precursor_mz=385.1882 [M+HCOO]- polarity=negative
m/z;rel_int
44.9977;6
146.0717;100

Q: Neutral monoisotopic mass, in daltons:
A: 340.1899
Q: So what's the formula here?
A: C19H24N4O2
Q: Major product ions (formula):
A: 146.0717 C8H8N3-
Q: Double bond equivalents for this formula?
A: 10
Q: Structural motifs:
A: urea; pyridine; imidazole
Q: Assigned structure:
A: Cc1cc(NC(=O)NC2C3CCOC3C23CCCC3)cn2ccnc12
Q: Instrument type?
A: Orbitrap ID-X
Q: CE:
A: 60% (normalized)
